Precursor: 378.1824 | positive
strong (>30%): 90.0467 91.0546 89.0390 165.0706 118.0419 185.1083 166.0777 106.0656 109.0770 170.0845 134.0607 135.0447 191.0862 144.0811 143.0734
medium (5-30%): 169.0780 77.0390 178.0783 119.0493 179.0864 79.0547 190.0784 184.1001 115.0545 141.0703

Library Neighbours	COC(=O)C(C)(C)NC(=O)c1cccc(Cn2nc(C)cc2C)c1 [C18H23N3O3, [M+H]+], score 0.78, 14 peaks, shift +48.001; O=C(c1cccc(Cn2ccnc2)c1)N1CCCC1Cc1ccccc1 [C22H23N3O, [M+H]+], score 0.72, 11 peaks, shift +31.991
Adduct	[M+H]+
Neutral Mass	377.1739
Formula	C22H23N3O3
Fragments	185.1083 C12H13N2+; 170.0845 C11H10N2+; 134.0607 C8H8NO+; 109.0770 C6H9N2+; 106.0656 C7H8N+; 91.0546 C7H7+; 90.0467 C7H6+; 89.0390 C7H5+
Smiles	Cc1cc(C)n(Cc2cccc(C(=O)NC(Cc3ccccc3)C(=O)O)c2)n1
Instrument	Bruker timsTOF Pro 2
Collision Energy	60 eV
Ccs	195.3
